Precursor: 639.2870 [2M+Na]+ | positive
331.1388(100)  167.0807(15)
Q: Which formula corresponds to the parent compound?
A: C14H20N4O4
Q: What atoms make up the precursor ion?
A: C28H40N8NaO8+
Q: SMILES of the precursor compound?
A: COc1ncc(C)cc1NC(=O)NCC(=O)N1CCOCC1
Q: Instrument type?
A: Bruker timsTOF Pro 2
Q: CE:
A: 20/40/60 eV combined
Q: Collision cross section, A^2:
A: 246.2
